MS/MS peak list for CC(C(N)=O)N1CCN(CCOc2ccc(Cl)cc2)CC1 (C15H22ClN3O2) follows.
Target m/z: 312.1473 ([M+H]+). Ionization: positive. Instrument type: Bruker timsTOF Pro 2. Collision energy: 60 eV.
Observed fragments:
82.065 (22%) C5H8N+
84.081 (62%) C5H10N+
91.054 (49%) C7H7+
97.077 (100%) C5H9N2+
111.000 (29%) C6H4Cl+
111.092 (34%) C6H11N2+
112.099 (19%) C6H12N2+
113.107 (25%) C6H13N2+
120.058 (17%)
125.108 (32%) C7H13N2+
127.031 (20%) C7H8Cl+
155.026 (18%) C8H8ClO+
